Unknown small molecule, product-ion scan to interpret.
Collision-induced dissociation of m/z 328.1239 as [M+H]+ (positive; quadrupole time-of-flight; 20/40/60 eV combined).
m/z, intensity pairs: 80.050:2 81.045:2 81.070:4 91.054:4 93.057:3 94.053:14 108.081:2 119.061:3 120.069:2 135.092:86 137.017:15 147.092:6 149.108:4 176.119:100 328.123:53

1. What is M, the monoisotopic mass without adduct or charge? 327.1154
2. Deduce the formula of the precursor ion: C16H18N5OS+
3. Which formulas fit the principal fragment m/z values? 176.119 C10H14N3+, 149.108 C9H13N2+, 147.092 C9H11N2+, 137.017 C6H5N2S+, 135.092 C8H11N2+, 94.053 C5H6N2+
4. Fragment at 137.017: C6H5N2S+
5. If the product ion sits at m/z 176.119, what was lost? C6H4N2OS
6. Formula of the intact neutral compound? C16H17N5OS
7. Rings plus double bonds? 11
8. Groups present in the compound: tertiary amine, thiophene, imidazole
9. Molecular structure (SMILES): c1cc(-c2noc(CN3CCc4c(ncn4C4CC4)C3)n2)cs1
